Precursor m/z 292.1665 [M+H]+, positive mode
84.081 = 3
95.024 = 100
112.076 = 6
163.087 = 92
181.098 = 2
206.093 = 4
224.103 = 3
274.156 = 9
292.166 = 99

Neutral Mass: 291.1583
Formula: C15H21N3O3
Precursor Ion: C15H22N3O3+
Fragments: 274.156 C15H20N3O2+; 224.103 C10H14N3O3+; 206.093 C10H12N3O2+; 163.087 C9H11N2O+; 112.076 C6H10NO+; 95.024 C4H3N2O+
Diagnostic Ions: 84.081 = tetrahydropyridinium (piperidine type)
Groups: carboxylic acid, amide, piperidine, pyrazole
Smiles: C(=O)(c1ccn(C2CCCC2)n1)N1CCCC(C(=O)O)C1
Instrument: Bruker timsTOF Pro 2
Collision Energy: 20/40/60 eV combined
Ccs: 168.8
